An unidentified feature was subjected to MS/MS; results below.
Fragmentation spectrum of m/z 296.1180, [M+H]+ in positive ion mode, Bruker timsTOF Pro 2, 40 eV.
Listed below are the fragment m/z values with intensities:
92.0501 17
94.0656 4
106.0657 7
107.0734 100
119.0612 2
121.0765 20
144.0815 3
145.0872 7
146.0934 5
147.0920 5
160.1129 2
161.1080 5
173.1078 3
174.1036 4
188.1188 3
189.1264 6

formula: C12H17N5O2S
groups: sulfone, pyridine
smiles: C(c1ncccc1C)n1nnc(C(C)(C)S(C)(=O)=O)n1
